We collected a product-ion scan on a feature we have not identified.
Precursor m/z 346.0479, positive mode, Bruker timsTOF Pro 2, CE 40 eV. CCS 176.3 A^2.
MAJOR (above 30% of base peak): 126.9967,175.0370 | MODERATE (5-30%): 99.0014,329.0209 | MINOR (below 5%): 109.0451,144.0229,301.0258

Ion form [M+H]+; neutral M computed as 346.0479 - 1.0073 = 345.0406.
Mass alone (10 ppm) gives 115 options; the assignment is C13H10F3N3O3S, error +3.3 ppm, RDBE 9.
Can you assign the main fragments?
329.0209 C13H8F3N2O3S+, loss of ammonia (H3N)
175.0370 C8H6F3O+, loss of C5H5N3O2S
99.0014 C3H3N2S+, loss of C10H8F3NO3
Interpreted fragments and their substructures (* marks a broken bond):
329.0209 *C(=O)c1csc(NC(=O)Cc2ccc(OC(F)(F)F)cc2)n1
175.0370 *Cc1ccc(OC(F)(F)F)cc1
99.0014 *Nc1nc(*)cs1
Assigned: 2-{2-[4-(trifluoromethoxy)phenyl]acetamido}-1,3-thiazole-4-carboxamide / C13H10F3N3O3S / NC(=O)c1csc(NC(=O)Cc2ccc(OC(F)(F)F)cc2)n1
